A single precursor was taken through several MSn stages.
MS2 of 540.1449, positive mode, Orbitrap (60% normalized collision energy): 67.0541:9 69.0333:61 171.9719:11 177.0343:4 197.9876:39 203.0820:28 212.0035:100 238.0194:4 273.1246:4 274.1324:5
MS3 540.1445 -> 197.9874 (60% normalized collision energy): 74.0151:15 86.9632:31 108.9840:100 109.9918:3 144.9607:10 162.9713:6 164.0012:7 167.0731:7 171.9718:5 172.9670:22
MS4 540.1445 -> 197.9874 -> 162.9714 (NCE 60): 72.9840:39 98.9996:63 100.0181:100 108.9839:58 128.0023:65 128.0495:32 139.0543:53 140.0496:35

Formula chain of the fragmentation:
C28H28Cl2N3O4+ -(C19H22N2O4)-> C9H6Cl2N+
Identify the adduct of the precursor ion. [M+H]+
Q: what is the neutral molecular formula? C28H27Cl2N3O4
Molecular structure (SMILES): Cn1cc(C(=O)O)c2ccc(N3CCC(OCc4c(-c5c(Cl)cccc5Cl)noc4C4CC4)CC3)cc21
